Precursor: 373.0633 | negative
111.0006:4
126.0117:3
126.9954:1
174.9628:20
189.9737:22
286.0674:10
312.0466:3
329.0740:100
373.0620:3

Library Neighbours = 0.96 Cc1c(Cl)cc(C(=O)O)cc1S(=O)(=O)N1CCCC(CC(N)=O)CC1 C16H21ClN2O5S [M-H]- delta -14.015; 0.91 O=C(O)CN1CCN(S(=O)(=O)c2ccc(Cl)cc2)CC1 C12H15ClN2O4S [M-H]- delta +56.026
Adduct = [M-H]-
Neutral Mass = 374.0703
Formula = C15H19ClN2O5S
Fragments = 329.0740 C14H18ClN2O3S-; 286.0674 C13H17ClNO2S-; 189.9737 C6H5ClNO2S-; 174.9628 C6H4ClO2S-; 111.0006 C6H4Cl-
Neutral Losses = CO2 (carbon dioxide) to 329.0740
Smiles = NC(=O)CC1CCCN(S(=O)(=O)c2ccc(C(=O)O)c(Cl)c2)CC1
Instrument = Bruker timsTOF Pro 2
Collision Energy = 20/40/60 eV combined
Ccs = 175.3
